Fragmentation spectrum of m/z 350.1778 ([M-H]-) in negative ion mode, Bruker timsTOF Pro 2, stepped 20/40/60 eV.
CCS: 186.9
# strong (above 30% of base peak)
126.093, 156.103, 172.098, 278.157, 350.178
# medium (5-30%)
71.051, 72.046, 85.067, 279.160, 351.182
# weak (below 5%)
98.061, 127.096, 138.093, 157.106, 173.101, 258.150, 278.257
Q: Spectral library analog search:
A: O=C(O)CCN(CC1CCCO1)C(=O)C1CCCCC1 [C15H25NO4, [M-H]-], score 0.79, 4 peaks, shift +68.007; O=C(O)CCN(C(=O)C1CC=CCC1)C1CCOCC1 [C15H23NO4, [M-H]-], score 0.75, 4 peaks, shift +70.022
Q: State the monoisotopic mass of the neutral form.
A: 351.1846
Q: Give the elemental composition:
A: C19H26FNO4
Q: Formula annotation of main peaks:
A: 278.157 C16H21FNO2-; 172.098 C8H14NO3-; 156.103 C8H14NO2-; 126.093 C7H12NO-; 72.046 C3H6NO-
Q: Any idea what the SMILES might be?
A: CC(CCc1ccccc1F)C(=O)N(CCC(=O)O)C1CCOCC1
